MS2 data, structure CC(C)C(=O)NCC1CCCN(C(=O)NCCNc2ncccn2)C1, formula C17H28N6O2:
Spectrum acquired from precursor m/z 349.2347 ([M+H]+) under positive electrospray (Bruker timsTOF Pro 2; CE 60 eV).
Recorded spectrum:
         m/z       Height   assignment
     78.0351         0.03       C5H4N+
     79.0305         0.04      C4H3N2+
     80.0507         0.14       C5H6N+
     81.0460         0.04      C4H5N2+
     95.0616         0.20      C5H7N2+
     96.0574         0.09      C4H6N3+
     96.0819         0.04      C6H10N+
     98.0976         0.23      C6H12N+
    115.1240         0.06     C6H15N2+
    120.0567         0.03      C6H6N3+
    122.0723         1.00      C6H8N3+
    141.1034         0.17    C7H13N2O+
    165.0781         0.12     C7H9N4O+
    206.0531         0.03
    207.0559         0.05
CCS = 181.6
